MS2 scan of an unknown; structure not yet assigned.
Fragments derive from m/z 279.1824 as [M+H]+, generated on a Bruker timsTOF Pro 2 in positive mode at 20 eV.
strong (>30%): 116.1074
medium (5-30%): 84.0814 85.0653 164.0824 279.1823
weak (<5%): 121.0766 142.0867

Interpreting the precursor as [M+H]+ gives M = 279.1824 - 1.0073, i.e. 278.1751 Da.
Tolerance 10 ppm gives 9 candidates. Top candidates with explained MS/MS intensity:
C11H23FN4O3 -1.1 ppm, 100%
C12H27N2O3P -2.9 ppm, 98%
C14H22N4O2 +3.0 ppm, 100%
C9H23ClN8 +6.1 ppm, 96%
Parsimony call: C14H22N4O2 (+3.0 ppm, RDBE 6) beats C11H23FN4O3, which covers the fragments equally but needs more heteroatom kinds.
Which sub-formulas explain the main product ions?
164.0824 C8H10N3O+, loss of C6H13NO
121.0766 C7H9N2+, loss of C7H14N2O2
116.1074 C6H14NO+, loss of C8H9N3O
85.0653 C5H9O+, loss of C9H14N4O
84.0814 C5H10N+, loss of C9H13N3O2
Proposed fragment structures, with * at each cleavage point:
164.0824 *C(=O)NC1CCc2[nH]ncc2C1
121.0766 *C1CCc2[nH]ncc2C1
116.1074 *N(C)C1CC(OC)C1
85.0653 *C1CC(OC)C1
It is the C14H22N4O2 compound drawn as COC1CC(N(C)C(=O)NC2CCc3[nH]ncc3C2)C1.
